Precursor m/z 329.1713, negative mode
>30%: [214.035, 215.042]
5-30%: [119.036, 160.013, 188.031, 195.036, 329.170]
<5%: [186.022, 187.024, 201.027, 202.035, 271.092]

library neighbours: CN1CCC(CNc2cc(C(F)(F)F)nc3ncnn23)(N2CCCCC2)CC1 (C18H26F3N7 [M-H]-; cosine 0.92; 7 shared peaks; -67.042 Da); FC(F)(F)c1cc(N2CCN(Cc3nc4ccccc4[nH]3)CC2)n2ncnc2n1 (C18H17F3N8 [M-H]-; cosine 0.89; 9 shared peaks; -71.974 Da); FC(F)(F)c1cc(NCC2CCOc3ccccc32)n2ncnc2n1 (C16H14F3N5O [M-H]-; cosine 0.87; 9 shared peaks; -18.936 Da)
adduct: [M-H]-
candidate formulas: C9H27N6O5P (+1.6 ppm), C14H21F3N6 (+1.8 ppm), C16H27FN2O2S (+2.6 ppm), C15H29ClF2O3 (+3.8 ppm), C18H25F3O2 (-6.3 ppm); 37 CHNOPSFCl formulas within 10 ppm
formula: C14H21F3N6
fragments: 271.092 C10H10F3N6-, 214.035 C7H3F3N5-, 187.024 C6H2F3N4-, 119.036 C5H3N4-
smiles: CC(C)N(CCNc1cc(C(F)(F)F)nc2ncnn12)C(C)C
instrument: Bruker timsTOF Pro 2
collision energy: 40 eV
ccs: 178.3
